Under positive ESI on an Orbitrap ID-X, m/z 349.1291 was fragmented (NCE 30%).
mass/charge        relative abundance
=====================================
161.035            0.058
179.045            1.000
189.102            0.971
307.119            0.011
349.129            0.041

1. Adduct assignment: [M+H]+
2. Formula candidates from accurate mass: C16H20ClF3N2O (+0.6 ppm), C15H21FO8 (-0.6 ppm), C19H16N4O3 (-1.2 ppm); 46 CHNOPSFCl formulas within 5 ppm
3. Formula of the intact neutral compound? C19H16N4O3
4. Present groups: amide, benzene ring, furan, pyrazole
5. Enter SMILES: Cc1nc(-c2cccc(NC(=O)c3cc(-c4ccco4)[nH]n3)c2)oc1C
